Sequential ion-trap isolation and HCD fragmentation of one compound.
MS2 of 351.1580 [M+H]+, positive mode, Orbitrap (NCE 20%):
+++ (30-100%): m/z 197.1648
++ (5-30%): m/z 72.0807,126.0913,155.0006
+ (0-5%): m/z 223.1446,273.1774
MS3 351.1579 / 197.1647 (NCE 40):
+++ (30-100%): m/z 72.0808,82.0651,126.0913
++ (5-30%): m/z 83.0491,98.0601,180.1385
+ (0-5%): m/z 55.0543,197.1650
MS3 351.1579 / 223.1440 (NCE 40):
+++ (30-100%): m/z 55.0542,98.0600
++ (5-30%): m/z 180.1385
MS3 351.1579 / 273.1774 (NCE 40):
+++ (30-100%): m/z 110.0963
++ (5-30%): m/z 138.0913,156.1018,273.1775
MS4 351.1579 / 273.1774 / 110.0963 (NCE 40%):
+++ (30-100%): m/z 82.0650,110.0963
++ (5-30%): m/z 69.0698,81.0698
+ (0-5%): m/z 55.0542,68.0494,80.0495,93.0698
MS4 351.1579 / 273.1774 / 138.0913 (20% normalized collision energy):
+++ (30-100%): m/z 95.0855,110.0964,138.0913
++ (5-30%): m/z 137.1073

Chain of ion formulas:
C17H24ClN4O2+, minus C6H3ClN2O gives C11H21N2O+
C17H24ClN4O2+, minus C5H5ClN2 gives C12H19N2O2+
- Based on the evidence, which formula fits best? C17H23ClN4O2
- Which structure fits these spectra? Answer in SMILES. O=C(CC1CCN(C(=O)Nc2cc(Cl)ccn2)CC1)N1CCCC1
